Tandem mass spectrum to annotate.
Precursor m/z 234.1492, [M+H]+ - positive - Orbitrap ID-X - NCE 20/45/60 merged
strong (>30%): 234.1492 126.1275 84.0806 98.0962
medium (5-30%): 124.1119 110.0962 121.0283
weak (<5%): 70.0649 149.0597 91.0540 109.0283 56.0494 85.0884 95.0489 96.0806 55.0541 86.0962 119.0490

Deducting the [M+H]+ adduct from the precursor gives 234.1492 - 1.0073 = 233.1419 Da.
Q: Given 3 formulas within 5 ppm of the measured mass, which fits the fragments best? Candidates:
C7H19N7S -1.5 ppm, 55%
C14H19NO2 +1.5 ppm, 100%
C11H20FNO3 -3.4 ppm, 92%
The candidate C14H19NO2 wins on explained fragment intensity; error +1.5 ppm, RDBE 6.
Annotated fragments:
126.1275 C8H16N+, loss of C6H4O2
124.1119 C8H14N+, loss of C6H6O2
121.0283 C7H5O2+, loss of C7H15N
110.0962 C7H12N+, loss of C7H8O2
98.0962 C6H12N+, loss of C8H8O2
84.0806 C5H10N+, loss of C9H10O2; tetrahydropyridinium (piperidine type)
70.0649 C4H8N+, loss of C10H12O2
Parts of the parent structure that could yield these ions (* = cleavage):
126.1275 *CC(*)CN1CCCCC1
124.1119 *CC(*)CN1CCCCC1
121.0283 *COc1ccccc1O*
110.0962 *C(*)CN1CCCCC1
Structure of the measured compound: Piperoxan, C14H19NO2, c1ccc2c(c1)OCC(CN1CCCCC1)O2.
Any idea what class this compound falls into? Benzodioxanes / Benzo-1,4-dioxanes
